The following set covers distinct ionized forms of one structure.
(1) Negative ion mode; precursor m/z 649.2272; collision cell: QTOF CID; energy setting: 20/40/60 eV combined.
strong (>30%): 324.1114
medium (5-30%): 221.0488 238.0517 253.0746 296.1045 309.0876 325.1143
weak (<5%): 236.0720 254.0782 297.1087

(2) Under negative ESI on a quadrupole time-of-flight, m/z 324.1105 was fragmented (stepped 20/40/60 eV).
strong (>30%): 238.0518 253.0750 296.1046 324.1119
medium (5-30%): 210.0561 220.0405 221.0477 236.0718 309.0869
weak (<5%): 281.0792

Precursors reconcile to 325.1172 from 649.2272 as [2M-H]-; 325.1178 from 324.1105 as [M-H]-.
Q: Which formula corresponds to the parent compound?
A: C16H15N5O3
Q: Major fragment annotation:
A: from the [2M-H]- precursor, 324.1114 C16H14N5O3-, 238.0517 C14H8NO3-
Q: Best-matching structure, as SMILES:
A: c1(OC)cccc(C(=O)Nc2cccc(-c3nnn[nH]3)c2)c1OC
Q: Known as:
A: 2,3-dimethoxy-N-[3-(1H-1,2,3,4-tetrazol-5-yl)phenyl]benzamide
